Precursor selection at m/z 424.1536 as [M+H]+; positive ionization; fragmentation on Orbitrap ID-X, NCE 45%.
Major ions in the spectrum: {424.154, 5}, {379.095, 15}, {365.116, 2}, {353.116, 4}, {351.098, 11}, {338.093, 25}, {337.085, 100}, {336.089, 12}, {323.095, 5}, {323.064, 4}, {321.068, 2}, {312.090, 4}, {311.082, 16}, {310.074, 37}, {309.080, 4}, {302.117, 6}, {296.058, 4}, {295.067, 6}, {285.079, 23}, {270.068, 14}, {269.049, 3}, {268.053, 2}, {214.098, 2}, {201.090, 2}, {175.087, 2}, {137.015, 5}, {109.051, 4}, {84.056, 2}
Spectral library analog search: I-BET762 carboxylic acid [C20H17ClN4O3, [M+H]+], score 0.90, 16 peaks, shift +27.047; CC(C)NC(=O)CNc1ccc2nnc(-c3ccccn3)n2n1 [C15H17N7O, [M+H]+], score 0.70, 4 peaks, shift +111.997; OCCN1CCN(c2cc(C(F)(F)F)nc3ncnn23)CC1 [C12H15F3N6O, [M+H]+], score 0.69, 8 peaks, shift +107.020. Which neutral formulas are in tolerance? C22H22ClN5O2 (+0.3 ppm), C17H30ClF4NS2 (+4.5 ppm), C15H24F2N5O5P (-4.7 ppm); 89 CHNOPSFCl formulas within 5 ppm. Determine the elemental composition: C22H22ClN5O2. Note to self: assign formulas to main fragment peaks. 337.085 C18H14ClN4O+, 310.074 C17H13ClN3O+, 285.079 C16H14ClN2O+. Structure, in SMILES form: CCNC(=O)CC1N=C(c2ccc(Cl)cc2)c2cc(OC)ccc2-n2c(C)nnc21.
